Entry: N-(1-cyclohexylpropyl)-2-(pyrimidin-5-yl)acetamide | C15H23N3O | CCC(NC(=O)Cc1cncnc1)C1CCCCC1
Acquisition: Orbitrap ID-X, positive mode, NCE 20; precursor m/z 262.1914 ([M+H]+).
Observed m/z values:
'262.191','100'
'138.066','8'
